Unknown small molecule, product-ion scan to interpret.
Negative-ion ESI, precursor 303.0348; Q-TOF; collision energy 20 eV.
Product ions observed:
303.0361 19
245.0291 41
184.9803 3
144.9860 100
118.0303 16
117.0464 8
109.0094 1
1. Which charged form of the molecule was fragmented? [M-H]-
2. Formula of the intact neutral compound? C15H10ClFN2O2
3. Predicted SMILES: N#Cc1ccc(NC(=O)COc2ccc(F)cc2Cl)cc1
